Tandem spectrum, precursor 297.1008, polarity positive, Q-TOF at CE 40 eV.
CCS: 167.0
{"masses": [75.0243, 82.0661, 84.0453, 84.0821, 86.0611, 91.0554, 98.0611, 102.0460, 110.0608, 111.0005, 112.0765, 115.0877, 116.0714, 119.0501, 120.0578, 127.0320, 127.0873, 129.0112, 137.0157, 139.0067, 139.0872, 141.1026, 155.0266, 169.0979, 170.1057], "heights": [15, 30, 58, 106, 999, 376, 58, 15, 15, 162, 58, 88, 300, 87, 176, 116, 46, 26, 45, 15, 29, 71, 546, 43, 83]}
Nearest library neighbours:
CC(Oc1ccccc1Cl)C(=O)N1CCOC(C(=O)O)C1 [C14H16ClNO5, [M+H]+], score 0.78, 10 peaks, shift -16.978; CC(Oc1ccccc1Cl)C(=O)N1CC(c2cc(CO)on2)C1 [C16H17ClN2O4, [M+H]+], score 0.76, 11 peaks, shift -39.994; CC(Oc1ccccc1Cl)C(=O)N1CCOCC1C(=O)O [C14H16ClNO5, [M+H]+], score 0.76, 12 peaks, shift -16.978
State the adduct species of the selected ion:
[M+H]+
Give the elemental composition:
C14H17ClN2O3
Annotated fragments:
155.0266 C8H8ClO+, 116.0714 C5H10NO2+, 111.0005 C6H4Cl+, 91.0554 C7H7+, 86.0611 C4H8NO+
Structure, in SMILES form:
C1C(C(=O)NC)CN1C(=O)C(C)Oc1ccccc1Cl
